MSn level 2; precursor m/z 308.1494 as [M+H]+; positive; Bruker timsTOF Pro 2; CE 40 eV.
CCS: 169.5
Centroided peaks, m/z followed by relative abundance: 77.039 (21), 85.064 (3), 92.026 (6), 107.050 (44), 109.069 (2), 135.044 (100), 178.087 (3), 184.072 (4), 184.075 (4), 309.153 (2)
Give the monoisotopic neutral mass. 307.1420. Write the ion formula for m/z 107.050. C7H7O+. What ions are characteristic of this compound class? 135.044 = methylenedioxybenzyl or methoxybenzoyl, 77.039 = phenyl. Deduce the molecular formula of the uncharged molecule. C16H21NO5. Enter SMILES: COc1cccc(C(=O)N(CCC(=O)O)C2CCOCC2)c1.
